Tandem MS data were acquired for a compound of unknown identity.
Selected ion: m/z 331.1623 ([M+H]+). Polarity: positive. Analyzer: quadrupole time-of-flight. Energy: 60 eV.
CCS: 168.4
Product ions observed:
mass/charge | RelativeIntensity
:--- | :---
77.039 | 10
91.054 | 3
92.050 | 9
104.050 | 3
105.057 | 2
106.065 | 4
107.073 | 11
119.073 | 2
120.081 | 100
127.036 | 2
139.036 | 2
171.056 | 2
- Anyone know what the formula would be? C19H20F2N2O
- What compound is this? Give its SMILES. Cc1ccc(CCNC(=O)C2(c3c(F)cccc3F)CCC2)cn1
